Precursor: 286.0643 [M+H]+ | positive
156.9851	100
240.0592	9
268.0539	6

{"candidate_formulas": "C13H13ClFNO3 (+0.8 ppm), C12H5F2N7 (-1.5 ppm), C11H15ClF3NS (+1.5 ppm), C9H12ClN7S (+2.4 ppm); 20 CHNOPSFCl formulas within 5 ppm", "formula": "C13H13ClFNO3", "neutral_losses": "H2O (water) to 268.0539; CH2O2 (formic acid (or H2O + CO)) to 240.0592", "groups": "carboxylic acid, amide, benzene ring, piperidine, aryl fluoride, aryl chloride", "smiles": "O=C(O)C1CCCN(C(=O)c2c(F)cccc2Cl)C1", "name": "1-(2-chloro-6-fluorobenzoyl)piperidine-3-carboxylic acid", "instrument": "Orbitrap ID-X", "collision_energy": "NCE 30"}
